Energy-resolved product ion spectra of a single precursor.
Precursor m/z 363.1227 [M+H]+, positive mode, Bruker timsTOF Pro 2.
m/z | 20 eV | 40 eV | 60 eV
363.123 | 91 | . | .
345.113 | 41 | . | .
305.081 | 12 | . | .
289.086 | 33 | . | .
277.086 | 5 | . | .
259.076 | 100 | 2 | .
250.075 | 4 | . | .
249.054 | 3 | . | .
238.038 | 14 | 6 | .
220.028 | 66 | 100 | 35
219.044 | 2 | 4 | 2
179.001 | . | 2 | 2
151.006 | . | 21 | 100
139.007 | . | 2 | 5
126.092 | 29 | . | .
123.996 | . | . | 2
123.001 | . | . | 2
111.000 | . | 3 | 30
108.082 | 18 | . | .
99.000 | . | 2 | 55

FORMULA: C17H19ClN4O3
SMILES: Cc1nc(C(=O)N(CC(C)C(=O)O)C2CC2)nn1-c1ccc(Cl)cc1
NAME: 3-{1-[1-(4-chlorophenyl)-5-methyl-1H-1,2,4-triazol-3-yl]-N-cyclopropylformamido}-2-methylpropanoic acid
